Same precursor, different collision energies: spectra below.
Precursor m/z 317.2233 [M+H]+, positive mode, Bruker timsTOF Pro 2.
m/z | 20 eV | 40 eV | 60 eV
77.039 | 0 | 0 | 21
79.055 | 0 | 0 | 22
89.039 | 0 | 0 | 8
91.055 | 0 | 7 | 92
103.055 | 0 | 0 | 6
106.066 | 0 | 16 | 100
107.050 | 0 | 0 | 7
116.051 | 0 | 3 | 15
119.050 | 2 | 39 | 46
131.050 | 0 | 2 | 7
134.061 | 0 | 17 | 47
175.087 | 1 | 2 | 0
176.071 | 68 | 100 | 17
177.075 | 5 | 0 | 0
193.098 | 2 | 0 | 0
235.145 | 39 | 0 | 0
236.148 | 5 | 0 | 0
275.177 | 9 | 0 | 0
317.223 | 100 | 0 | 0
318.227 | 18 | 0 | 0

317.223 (C19H29N2O2+) dominates at low energy and 106.066 (C7H8N+) at high energy.
Which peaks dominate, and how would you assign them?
235.145 C13H19N2O2+; 176.071 C10H10NO2+; 134.061 C8H8NO+; 119.050 C8H7O+; 116.051 C8H6N+; 106.066 C7H8N+; 91.055 C7H7+; 79.055 C6H7+
Molecular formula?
C19H28N2O2
Output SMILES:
CC(=O)NCc1cccc(C(=O)N(C(C)C)C2CC(C)(C)C2)c1
